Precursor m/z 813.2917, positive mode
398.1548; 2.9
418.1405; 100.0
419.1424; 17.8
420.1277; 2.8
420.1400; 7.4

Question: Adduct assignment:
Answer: [2M+Na]+
Question: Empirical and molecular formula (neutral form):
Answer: C20H26ClNO5
Question: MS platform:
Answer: Bruker timsTOF Pro 2
Question: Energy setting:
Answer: 60 eV
Question: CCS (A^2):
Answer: 276.7
